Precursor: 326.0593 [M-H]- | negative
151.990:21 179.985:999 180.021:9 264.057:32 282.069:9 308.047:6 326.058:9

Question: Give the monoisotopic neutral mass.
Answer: 327.0662
Question: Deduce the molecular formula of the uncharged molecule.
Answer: C18H14ClNO3
Question: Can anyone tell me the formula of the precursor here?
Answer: C18H13ClNO3-
Question: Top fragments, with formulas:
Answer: 264.057 C17H11ClN-
Question: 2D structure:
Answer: O=C1c2ccccc2CCC1C1(O)C(=O)Nc2ccc(Cl)cc21
Question: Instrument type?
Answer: Orbitrap ID-X
Question: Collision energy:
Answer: 20% (normalized)
